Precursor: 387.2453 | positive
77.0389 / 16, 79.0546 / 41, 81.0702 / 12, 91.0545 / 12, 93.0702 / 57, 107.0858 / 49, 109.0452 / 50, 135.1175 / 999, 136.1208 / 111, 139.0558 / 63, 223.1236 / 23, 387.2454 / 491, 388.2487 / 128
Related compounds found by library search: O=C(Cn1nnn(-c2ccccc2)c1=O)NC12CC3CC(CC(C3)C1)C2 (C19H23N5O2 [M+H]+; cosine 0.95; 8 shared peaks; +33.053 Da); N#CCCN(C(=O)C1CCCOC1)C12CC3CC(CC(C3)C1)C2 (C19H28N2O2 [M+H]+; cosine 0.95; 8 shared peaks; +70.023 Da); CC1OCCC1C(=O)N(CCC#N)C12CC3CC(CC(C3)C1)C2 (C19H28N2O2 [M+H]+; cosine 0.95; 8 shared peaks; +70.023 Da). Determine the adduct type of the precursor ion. [M+H]+. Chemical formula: C23H31FN2O2. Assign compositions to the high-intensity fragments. 139.0558 C8H8FO+; 109.0452 C7H6F+; 107.0858 C8H11+; 93.0702 C7H9+; 79.0546 C6H7+. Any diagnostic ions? 109.0452 = fluorobenzyl. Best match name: 1-(adamantane-1-carbonyl)-4-[(5-fluoro-2-methoxyphenyl)methyl]piperazine. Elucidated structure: COc1ccc(F)cc1CN1CCN(C(=O)C23CC4CC(CC(C4)C2)C3)CC1. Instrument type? Bruker timsTOF Pro 2. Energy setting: stepped 20/40/60 eV. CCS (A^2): 200.3.
